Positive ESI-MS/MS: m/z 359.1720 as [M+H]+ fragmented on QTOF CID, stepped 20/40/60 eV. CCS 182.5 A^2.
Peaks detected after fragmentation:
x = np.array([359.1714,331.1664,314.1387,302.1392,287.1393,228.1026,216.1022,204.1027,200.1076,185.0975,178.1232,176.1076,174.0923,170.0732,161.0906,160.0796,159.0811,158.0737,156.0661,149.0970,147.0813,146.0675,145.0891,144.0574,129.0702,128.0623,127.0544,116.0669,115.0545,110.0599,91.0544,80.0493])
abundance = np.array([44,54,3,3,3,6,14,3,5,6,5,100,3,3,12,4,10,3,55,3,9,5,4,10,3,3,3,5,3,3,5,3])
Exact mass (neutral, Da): 358.1641. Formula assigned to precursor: C18H23N4O4+. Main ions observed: 178.1232 C11H16NO+; 176.1076 C11H14NO+; 159.0811 C11H11O+; 149.0970 C10H13O+; 147.0813 C10H11O+; 145.0891 C10H11N+; 115.0545 C9H7+; 91.0544 C7H7+. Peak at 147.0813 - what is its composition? C10H11O+. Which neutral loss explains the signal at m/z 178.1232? C7H7N3O3. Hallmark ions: 91.0544 = benzyl/tropylium. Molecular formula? C18H22N4O4. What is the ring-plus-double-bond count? 10. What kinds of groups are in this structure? amide; alcohol; methoxy; benzene ring. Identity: (3S,4R)-4-[4-(7-methoxy-2,3,4,5-tetrahydro-1H-3-benzazepine-3-carbonyl)-1H-1,2,3-triazol-1-yl]oxolan-3-ol. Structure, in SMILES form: COc1ccc2c(c1)CCN(C(=O)c1cn(C3COCC3O)nn1)CC2.
